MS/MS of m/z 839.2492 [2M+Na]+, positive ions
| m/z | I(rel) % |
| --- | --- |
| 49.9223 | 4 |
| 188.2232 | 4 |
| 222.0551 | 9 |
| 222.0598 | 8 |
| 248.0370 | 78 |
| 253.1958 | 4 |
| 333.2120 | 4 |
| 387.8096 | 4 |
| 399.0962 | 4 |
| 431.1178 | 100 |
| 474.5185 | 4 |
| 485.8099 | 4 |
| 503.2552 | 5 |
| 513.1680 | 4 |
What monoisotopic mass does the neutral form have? 408.1290
Top-ranked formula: C18H24N4O3S2
So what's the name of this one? 3-(5-cyclohexyl-1,3,4-thiadiazol-2-yl)-1-(2-phenylmethanesulfonylethyl)urea
Candidate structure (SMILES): C1CCCCC1c1nnc(NC(=O)NCCS(=O)(=O)Cc2ccccc2)s1
Instrument: Bruker timsTOF Pro 2
CE: 40 eV
CCS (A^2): 278.6
